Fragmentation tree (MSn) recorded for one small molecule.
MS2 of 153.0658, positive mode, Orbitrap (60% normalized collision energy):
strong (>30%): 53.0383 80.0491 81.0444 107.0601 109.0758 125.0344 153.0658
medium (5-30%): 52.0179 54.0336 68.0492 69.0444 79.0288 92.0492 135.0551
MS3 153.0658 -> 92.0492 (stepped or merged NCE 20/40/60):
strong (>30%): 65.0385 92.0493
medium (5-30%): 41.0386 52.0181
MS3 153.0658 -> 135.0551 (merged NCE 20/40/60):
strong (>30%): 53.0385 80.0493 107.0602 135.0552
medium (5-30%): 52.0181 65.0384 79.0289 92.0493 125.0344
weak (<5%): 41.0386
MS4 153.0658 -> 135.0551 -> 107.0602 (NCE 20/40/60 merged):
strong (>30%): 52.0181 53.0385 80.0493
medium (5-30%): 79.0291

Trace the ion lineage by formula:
C7H9N2O2+ -(CH3NO2)-> C6H6N+
C7H9N2O2+ -(H2O)-> C7H7N2O+ -(CO)-> C6H7N2+
How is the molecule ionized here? [M+H]+
Elemental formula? C7H8N2O2
Give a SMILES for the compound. O=C(O)c1cnc2n1CCC2
